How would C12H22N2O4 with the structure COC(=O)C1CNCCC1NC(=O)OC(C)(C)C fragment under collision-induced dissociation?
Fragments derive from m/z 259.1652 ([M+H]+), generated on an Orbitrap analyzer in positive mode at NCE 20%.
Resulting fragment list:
m/z | Intensity | Annotation
110.0598 | 4 | C6H8NO+
113.0595 | 3 | C6H9O2+
127.0863 | 5 | C6H11N2O+
142.0860 | 31 | C7H12NO2+
159.1126 | 19 | C7H15N2O2+
171.0762 | 11 | C7H11N2O3+
203.1024 | 100 | C8H15N2O4+
